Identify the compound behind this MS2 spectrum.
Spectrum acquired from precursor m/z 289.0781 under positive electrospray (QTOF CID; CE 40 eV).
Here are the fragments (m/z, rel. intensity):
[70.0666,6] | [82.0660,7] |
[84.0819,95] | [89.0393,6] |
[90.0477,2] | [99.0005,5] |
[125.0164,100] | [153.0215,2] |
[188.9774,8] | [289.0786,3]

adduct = [M+H]+
neutral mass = 288.0699
precursor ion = C12H18ClN2O2S+
formula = C12H17ClN2O2S
smiles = Cc1cc(Cl)ccc1S(=O)(=O)NCC1CCCN1
